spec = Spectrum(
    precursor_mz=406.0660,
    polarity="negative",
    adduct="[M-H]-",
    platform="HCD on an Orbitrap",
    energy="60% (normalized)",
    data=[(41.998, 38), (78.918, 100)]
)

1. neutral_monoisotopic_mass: 407.0732
2. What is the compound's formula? C19H22BrNO4
3. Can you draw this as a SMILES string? COc1ccc(Br)c(C(=O)NCC(OCCO)c2ccc(C)cc2)c1
